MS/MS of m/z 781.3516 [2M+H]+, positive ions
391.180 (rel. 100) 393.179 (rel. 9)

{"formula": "C19H26N4O3S", "instrument": "Bruker timsTOF Pro 2", "collision_energy": "20 eV", "ccs": "278.9"}
